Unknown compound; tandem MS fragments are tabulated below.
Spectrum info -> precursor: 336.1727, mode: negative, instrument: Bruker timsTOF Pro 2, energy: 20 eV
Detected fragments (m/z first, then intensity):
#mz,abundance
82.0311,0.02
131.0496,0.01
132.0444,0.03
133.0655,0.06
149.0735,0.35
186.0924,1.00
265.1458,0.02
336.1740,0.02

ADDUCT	[M-H]-
FORMULA	C20H23N3O2
SMILES	O=C(CCc1ccccn1)NC(Cc1ccccc1)C(=O)NC1CC1
